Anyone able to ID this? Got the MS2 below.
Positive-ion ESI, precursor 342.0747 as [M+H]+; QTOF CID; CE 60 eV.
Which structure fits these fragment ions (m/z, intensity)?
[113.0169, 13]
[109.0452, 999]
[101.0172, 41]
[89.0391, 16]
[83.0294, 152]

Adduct [M+H]+ -> M = 342.0747 - 1.0073 = 341.0674 Da
Of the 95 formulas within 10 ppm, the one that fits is C14H16FN3O2S2 (+1.8 ppm, RDBE 8).
Can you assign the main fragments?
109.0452 C7H6F+, loss of C7H11N3O2S2; fluorobenzyl
101.0172 C3H5N2S+, loss of C11H12FNO2S
Bond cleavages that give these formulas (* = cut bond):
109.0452 *Cc1ccc(F)cc1
101.0172 *N(*)c1nccs1
Identified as O=S(=O)(Cc1ccc(F)cc1)N1CCN(c2nccs2)CC1 (molecular formula C14H16FN3O2S2).
